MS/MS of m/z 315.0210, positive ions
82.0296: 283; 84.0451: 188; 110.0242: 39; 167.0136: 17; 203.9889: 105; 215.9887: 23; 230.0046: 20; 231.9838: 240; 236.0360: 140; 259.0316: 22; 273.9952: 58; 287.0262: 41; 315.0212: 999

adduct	[M+H]+
neutral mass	314.0128
candidate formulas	C16H8FO4P (-2.2 ppm), C12H11ClN2O4S (+2.9 ppm), C10H8ClFN6OS (-5.0 ppm), C6H11F4N2O4PS (+7.6 ppm); 95 CHNOPSFCl formulas within 10 ppm
formula	C12H11ClN2O4S
fragments	287.0262 C11H12ClN2O3S+, 231.9838 C8H7ClNO3S+, 203.9889 C7H7ClNO2S+, 84.0451 C4H6NO+, 82.0296 C4H4NO+
smiles	Cc1cc(C(=O)Nc2ccc(Cl)c(S(C)(=O)=O)c2)on1
instrument	Bruker timsTOF Pro 2
collision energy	20 eV
